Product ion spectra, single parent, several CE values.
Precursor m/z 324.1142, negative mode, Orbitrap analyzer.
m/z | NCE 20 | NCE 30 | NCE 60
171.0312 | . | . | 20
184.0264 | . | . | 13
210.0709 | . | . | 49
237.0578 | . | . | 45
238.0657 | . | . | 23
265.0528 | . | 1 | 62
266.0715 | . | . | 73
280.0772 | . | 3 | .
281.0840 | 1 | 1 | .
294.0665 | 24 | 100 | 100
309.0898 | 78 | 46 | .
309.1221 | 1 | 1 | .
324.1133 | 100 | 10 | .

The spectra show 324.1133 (C18H15FN3O2-) as the strongest signal at low energy, with 294.0665 (C16H9FN3O2-) taking its place at high energy.
What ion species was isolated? [M-H]-
Note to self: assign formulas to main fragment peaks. 309.0898 C17H12FN3O2-, 294.0665 C16H9FN3O2-
Write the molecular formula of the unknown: C18H16FN3O2
Classification: Anisoles
Annotated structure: COc1cc2c(cc1OC)-c1[nH]nc(Nc3cccc(F)c3)c1C2
